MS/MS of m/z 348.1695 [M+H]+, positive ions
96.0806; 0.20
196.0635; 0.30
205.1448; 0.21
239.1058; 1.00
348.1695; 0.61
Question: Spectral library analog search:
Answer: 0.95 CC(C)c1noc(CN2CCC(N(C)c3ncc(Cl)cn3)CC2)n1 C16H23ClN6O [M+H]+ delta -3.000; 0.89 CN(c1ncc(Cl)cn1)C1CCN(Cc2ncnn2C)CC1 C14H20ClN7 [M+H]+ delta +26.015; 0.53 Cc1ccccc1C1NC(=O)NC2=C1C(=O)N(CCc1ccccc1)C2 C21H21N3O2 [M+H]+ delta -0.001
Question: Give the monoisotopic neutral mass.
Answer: 347.1625
Question: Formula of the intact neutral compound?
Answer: C16H22ClN7
Question: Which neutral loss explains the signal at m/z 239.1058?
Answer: C5H7N3
Question: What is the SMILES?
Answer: CN(c1ncc(Cl)cn1)C1CCN(Cc2nnc3n2CCC3)CC1
Question: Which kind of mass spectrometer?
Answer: Orbitrap ID-X
Question: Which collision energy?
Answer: NCE 20
